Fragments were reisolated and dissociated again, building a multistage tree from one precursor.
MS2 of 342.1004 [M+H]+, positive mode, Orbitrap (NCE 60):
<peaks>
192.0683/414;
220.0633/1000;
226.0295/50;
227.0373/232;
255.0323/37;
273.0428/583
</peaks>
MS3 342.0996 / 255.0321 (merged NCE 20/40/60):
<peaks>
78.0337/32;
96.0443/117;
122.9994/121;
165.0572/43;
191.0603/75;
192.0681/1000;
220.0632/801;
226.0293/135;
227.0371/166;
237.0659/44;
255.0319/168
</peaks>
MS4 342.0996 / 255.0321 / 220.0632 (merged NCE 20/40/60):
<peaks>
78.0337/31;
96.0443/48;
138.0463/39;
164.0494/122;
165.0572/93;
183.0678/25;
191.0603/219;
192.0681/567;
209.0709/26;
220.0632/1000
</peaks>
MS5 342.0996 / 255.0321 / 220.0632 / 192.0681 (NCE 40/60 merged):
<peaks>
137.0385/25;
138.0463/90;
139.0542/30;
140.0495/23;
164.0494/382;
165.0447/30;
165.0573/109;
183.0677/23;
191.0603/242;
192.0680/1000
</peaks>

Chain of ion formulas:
C18H17ClN3O2+, minus C4H9NO gives C14H8ClN2O+, minus Cl gives C14H8N2O+, minus CO gives C13H8N2+
1. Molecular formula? C18H16ClN3O2
2. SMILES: O=C(c1nc2ccccn2c1-c1ccc(Cl)cc1)N1CCOCC1
3. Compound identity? 4-[3-(4-CHLOROPHENYL)IMIDAZO[1,2-A]PYRIDINE-2-CARBONYL]MORPHOLINE
